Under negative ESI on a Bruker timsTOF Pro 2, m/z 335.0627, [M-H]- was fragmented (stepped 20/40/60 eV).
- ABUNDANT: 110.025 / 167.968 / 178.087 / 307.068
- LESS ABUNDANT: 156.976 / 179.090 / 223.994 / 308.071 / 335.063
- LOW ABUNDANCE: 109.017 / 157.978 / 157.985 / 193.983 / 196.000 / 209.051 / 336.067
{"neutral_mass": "336.0699", "precursor_ion": "C16H16ClN2O2S-", "formula": "C16H17ClN2O2S", "rdbe": "9", "smiles": "O=C1CCC2(C(=O)NC3CCCC3)Sc3ccc(Cl)cc3N12"}
